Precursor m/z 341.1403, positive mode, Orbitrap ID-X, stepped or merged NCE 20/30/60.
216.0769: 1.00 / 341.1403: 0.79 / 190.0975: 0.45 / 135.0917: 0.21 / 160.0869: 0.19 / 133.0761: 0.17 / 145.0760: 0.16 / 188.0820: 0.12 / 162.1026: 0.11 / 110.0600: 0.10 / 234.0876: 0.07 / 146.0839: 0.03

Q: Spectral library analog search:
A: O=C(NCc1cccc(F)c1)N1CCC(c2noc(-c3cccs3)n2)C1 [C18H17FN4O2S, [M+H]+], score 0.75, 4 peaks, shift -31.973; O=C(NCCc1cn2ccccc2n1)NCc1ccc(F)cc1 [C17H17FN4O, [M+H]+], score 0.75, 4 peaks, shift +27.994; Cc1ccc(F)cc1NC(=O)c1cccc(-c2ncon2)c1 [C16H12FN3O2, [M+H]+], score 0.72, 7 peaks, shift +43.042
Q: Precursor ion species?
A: [M+H]+
Q: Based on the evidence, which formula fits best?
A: C18H17FN4O2
Q: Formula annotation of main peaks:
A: 216.0769 C11H10N3O2+, 190.0975 C10H12N3O+, 188.0820 C10H10N3O+, 162.1026 C9H12N3+, 160.0869 C9H10N3+, 146.0839 C9H10N2+, 145.0760 C9H9N2+, 133.0761 C8H9N2+
Q: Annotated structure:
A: Cc1ccn2c(=O)c(NC(=O)Nc3ccc(C)c(F)c3)c(C)nc2c1
